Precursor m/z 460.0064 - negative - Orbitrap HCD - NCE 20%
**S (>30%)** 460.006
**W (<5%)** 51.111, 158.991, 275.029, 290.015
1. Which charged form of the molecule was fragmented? [M-H]-
2. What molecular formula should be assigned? C19H12FN3O6S2
3. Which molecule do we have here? AMZ30
4. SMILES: N#CC(=Cc1cccn1S(=O)(=O)c1cccc([N+](=O)[O-])c1)S(=O)(=O)c1ccc(F)cc1
